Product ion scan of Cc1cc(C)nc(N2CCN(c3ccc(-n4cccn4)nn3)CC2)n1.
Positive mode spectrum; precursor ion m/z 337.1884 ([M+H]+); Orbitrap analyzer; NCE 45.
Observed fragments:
strong (>30%): 188.0932 [C9H10N5+] 150.1027 [C8H12N3+]
medium (5-30%): 176.1185 [C10H14N3+] 214.1091 [C11H12N5+]
weak (<5%): 337.1883 [C17H21N8+] 120.0557 [C6H6N3+]
